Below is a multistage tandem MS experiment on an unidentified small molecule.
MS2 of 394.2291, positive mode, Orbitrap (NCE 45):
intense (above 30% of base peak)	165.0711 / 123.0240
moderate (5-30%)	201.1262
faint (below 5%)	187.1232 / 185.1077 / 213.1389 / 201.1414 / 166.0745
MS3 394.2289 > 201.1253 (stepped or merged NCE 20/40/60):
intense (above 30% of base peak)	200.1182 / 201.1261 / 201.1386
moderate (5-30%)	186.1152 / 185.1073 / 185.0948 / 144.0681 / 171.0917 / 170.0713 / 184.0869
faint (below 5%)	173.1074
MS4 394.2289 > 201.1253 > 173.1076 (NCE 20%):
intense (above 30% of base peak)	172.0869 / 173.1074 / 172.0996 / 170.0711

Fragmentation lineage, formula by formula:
C24H29FN3O+ -(C12H14FO)-> C12H15N3+ -(CH2N)-> C11H13N2+
adduct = [M+H]+
formula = C24H28FN3O
smiles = CN1CCN2c3c(cccc31)C1CN(CCCC(=O)c3ccc(F)cc3)CCC12
name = lumateperone
